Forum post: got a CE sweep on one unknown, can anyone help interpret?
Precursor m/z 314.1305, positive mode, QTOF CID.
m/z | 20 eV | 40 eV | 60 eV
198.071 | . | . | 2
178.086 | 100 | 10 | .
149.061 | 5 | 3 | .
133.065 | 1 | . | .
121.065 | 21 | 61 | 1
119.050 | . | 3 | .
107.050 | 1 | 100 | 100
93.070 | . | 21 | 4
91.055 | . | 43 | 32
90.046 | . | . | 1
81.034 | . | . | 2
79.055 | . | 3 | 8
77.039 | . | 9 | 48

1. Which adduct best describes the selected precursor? [M+H]+
2. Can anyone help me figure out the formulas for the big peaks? 178.086 C10H12NO2+; 121.065 C8H9O+; 93.070 C7H9+; 91.055 C7H7+; 77.039 C6H5+
3. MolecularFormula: C17H16FN3O2
4. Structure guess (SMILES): c1ccc(CNc2ccc(F)cc2C#N)cc1OCC(=O)NC
